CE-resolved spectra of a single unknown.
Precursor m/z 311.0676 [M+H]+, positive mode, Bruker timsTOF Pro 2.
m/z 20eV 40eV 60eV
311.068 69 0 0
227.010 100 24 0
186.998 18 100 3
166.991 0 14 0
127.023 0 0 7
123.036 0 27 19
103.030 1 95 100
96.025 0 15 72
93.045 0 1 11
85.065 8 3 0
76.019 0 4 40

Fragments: 227.010 C6H6F3N2O2S+; 186.998 C6H4FN2O2S+
Formula: C11H13F3N2O3S
Smiles: CC1(NS(=O)(=O)c2cccnc2C(F)(F)F)CCOC1
